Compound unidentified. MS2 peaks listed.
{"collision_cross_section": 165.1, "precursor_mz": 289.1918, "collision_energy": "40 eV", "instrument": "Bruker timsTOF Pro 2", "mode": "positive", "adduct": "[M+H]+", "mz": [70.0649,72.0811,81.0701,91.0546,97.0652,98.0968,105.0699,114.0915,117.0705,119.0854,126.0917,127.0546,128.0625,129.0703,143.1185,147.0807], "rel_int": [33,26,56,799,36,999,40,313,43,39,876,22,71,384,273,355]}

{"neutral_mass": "288.1838", "precursor_ion": "C17H25N2O2+", "formula": "C17H24N2O2", "rdbe": "7", "smiles": "CC1CCC(C(N)=O)CN1C(=O)CCCc1ccccc1", "name": "6-methyl-1-(4-phenylbutanoyl)piperidine-3-carboxamide"}
